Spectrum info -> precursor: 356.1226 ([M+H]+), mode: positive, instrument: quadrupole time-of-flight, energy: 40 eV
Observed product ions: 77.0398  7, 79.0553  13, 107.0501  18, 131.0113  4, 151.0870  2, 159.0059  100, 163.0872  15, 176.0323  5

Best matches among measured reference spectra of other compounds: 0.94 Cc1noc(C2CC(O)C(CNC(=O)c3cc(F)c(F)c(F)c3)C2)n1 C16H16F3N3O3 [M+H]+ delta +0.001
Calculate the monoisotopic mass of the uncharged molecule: 355.1144
Possible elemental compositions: C16H16F3N3O3 (+2.7 ppm), C11H22F4NO5P (-5.2 ppm), C19H15F2N3O2 (+5.9 ppm); 86 CHNOPSFCl formulas within 10 ppm
Formula: C16H16F3N3O3
Precursor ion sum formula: C16H17F3N3O3+
Key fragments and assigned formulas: 176.0323 C7H5F3NO+, 159.0059 C7H2F3O+, 131.0113 C6H2F3+
Report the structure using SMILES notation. Cc1noc(C2CC(O)C(CNC(=O)c3ccc(F)c(F)c3F)C2)n1
